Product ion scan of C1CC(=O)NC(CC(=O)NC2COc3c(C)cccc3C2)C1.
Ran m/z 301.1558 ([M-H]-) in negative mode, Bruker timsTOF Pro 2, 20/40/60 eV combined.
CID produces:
        mass    Intensity
=========================
      84.045         13.8
      96.045         49.6
     107.050         17.4
     120.057          2.2
     121.066         39.2
     133.065          7.2
     137.072          6.5
     155.082         71.5
     162.092         81.2
     181.098         13.5
     204.104          6.0
     301.156        100.0
Ion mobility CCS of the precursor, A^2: 180.6
